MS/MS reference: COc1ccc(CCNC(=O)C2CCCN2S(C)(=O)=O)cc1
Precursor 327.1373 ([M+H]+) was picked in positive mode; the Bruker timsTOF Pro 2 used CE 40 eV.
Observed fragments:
70.0663 24 C4H8N+
77.0395 3 C6H5+
79.0551 3 C6H7+
103.0551 5 C8H7+
105.0705 20 C8H9+
120.0576 4 C8H8O+
135.0810 52 C9H11O+
148.0432 100 C5H10NO2S+
Collision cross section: 171.1
